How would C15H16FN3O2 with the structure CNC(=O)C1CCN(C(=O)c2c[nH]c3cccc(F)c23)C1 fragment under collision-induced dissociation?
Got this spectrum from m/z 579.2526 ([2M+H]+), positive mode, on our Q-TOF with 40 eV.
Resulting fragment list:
Peak m/z | INTENSITY
129.103 | 100
129.106 | 14
130.102 | 15
162.033 | 21
